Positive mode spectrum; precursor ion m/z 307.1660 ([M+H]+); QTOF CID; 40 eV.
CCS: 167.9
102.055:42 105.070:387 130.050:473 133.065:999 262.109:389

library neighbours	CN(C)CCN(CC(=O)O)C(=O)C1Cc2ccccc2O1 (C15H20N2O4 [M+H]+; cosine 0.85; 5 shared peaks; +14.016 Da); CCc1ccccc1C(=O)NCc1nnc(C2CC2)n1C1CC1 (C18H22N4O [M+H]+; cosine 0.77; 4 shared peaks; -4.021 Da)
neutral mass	306.1580
formula	C16H22N2O4
fragments	262.109 C14H16NO4+; 133.065 C9H9O+; 130.050 C5H8NO3+; 105.070 C8H9+; 102.055 C4H8NO2+
neutral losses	C2H7N (dimethylamine or ethylamine) to 262.109
smiles	CN(C)CCN(CC(=O)O)C(=O)C1CCOc2ccccc21
name	2-[1-(3,4-dihydro-2H-1-benzopyran-4-yl)-N-[2-(dimethylamino)ethyl]formamido]acetic acid
